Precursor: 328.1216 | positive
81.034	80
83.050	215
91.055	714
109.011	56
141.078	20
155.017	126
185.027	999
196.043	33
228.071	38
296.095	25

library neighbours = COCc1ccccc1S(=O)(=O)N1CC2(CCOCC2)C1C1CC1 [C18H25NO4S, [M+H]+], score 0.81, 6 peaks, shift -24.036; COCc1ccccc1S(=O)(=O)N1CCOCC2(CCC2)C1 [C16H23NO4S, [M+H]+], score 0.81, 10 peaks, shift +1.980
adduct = [M+H]+
formula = C15H21NO5S
fragments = 228.071 C10H14NO3S+; 196.043 C9H10NO2S+; 185.027 C8H9O3S+; 155.017 C7H7O2S+; 109.011 C6H5S+; 91.055 C7H7+; 83.050 C5H7O+; 81.034 C5H5O+
groups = methoxy, sulfonamide, benzene ring, morpholine
smiles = COCc1ccccc1S(=O)(=O)N1CCOCC12CCOC2
instrument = Bruker timsTOF Pro 2
collision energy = 20/40/60 eV combined
ccs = 160.9
